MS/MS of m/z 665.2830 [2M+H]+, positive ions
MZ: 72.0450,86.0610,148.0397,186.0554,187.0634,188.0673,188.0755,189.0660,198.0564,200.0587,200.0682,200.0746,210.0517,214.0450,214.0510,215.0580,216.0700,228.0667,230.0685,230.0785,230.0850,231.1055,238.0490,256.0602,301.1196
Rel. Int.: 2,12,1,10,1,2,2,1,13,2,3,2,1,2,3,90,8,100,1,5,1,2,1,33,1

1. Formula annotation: C17H20N2O5
2. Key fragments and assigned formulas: 256.0602 C14H10NO4+; 228.0667 C13H10NO3+; 198.0564 C12H8NO2+; 186.0554 C11H8NO2+; 86.0610 C4H8NO+
3. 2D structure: CCNC(=O)COc1cccc(NC(=O)c2ccc(COC)o2)c1
4. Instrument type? Bruker timsTOF Pro 2
5. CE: 60 eV
6. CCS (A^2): 244.0
